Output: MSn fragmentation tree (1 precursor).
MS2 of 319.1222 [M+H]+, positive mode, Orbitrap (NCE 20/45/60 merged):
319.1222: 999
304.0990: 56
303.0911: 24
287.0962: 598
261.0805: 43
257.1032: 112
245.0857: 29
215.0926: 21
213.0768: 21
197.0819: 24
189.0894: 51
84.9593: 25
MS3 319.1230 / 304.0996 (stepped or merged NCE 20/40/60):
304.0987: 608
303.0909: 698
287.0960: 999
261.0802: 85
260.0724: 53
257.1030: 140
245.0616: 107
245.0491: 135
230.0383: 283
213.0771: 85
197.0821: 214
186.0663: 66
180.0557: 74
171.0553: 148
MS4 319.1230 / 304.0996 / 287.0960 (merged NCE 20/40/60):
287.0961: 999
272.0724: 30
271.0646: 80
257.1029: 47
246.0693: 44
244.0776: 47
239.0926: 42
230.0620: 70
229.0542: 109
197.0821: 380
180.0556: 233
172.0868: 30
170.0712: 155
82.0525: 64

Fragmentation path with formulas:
C15H19N4O2S+, minus CH3 gives C14H16N4O2S+, minus HO gives C14H15N4OS+
formula: C15H18N4O2S
smiles: c1nc(SC)nc(Nc2cc(NC(C)=O)ccc2OC)c1C
